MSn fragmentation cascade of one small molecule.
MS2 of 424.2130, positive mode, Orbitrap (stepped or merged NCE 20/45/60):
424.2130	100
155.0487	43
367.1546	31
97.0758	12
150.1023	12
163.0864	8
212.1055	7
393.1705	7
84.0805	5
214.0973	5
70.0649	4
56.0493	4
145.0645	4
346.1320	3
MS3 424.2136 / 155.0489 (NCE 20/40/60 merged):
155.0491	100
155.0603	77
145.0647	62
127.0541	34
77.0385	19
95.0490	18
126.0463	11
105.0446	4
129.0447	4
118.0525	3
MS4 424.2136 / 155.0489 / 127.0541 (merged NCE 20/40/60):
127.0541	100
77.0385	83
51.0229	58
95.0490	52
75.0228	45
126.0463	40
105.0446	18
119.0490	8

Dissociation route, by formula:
C26H26N5O+, minus C15H19N5 gives C11H7O+, minus CO gives C10H7+
Adduct: [M+H]+
Formula: C26H25N5O
Smiles: CN1CCN(c2ccc(-c3ccc(NC(=O)c4cccc5ccccc45)cc3)nn2)CC1
